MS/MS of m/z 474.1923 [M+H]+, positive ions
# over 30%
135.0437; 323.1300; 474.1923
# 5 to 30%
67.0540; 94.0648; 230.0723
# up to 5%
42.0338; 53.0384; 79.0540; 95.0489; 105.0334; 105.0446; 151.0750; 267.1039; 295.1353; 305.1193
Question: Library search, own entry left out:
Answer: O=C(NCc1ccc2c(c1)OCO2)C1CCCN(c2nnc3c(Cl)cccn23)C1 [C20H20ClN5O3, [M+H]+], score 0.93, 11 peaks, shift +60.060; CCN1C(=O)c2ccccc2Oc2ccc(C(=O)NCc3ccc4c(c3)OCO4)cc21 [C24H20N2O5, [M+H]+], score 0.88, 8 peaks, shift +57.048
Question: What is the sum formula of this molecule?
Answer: C26H24FN5O3
Question: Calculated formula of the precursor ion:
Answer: C26H25FN5O3+
Question: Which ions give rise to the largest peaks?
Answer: 323.1300 C18H16FN4O+, 135.0437 C8H7O2+, 94.0648 C6H8N+
Question: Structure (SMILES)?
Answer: O=C(NCc1ccc2c(c1)OCO2)C1CCCN(c2nccn3nc(-c4ccc(F)cc4)cc23)C1
Question: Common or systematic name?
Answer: N-[(2H-1,3-BENZODIOXOL-5-YL)METHYL]-1-[2-(4-FLUOROPHENYL)PYRAZOLO[1,5-A]PYRAZIN-4-YL]PIPERIDINE-3-CARBOXAMIDE
Question: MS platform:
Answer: Orbitrap ID-X
Question: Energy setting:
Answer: merged NCE 20/45/60
